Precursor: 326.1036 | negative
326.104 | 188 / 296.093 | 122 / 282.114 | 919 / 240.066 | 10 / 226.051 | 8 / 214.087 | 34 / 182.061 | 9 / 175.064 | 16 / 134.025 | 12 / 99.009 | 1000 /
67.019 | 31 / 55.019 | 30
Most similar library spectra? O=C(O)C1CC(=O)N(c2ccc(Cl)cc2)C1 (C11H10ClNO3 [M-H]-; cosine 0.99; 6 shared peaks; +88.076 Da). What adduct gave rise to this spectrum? [M-H]-. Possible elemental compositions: C18H17NO5 (+0.6 ppm), C12H23Cl2N3O3 (-2.4 ppm), C11H14F5N5O (-3.0 ppm); 23 CHNOPSFCl formulas within 5 ppm. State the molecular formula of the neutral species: C18H17NO5. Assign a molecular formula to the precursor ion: C18H16NO5-. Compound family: Benzenoids > Benzene and substituted derivatives > Diphenylethers. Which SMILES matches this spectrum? COc1ccccc1Oc1ccc(N2CC(C(=O)O)CC2=O)cc1. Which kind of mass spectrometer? Orbitrap ID-X. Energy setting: 30% (normalized).
